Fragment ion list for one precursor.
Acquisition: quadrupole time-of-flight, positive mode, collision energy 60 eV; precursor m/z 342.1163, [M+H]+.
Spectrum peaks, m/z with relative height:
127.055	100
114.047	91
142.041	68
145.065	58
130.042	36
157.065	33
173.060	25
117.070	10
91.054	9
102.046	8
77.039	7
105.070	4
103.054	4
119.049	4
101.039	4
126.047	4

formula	C19H19NO3S
smiles	COc1ccc(S(=O)(=O)NCCc2ccccc2)c2ccccc12
